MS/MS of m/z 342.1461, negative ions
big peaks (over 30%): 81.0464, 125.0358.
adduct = [M-H]-
neutral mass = 343.1532
candidate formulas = C18H21N3O4 (+0.5 ppm), C14H27ClFNO5 (-8.2 ppm), C10H22FN5O7 (+8.9 ppm); 51 CHNOPSFCl formulas within 10 ppm
formula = C18H21N3O4
precursor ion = C18H20N3O4-
rdbe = 10
smiles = Cn1ncc(C(=O)O)c1C(=O)N1CCOC(CCc2ccccc2)C1
instrument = Bruker timsTOF Pro 2
collision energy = 40 eV
ccs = 182.3
